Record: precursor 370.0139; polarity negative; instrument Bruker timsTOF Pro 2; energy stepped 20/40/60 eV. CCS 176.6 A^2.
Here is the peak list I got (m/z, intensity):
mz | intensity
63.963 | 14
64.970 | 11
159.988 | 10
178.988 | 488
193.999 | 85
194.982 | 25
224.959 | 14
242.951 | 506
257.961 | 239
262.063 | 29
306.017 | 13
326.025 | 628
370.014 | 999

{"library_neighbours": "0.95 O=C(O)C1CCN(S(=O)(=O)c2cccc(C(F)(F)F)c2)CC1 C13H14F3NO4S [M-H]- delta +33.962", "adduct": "[M-H]-", "formula": "C13H13ClF3NO4S", "precursor_ion": "C13H12ClF3NO4S-", "fragments": "326.025 C12H12ClF3NO2S-, 257.961 C7H4ClF3NO2S-, 242.951 C7H3ClF3O2S-, 178.988 C7H3ClF3-", "smiles": "O=C(O)C1CCN(S(=O)(=O)c2ccc(Cl)c(C(F)(F)F)c2)CC1"}
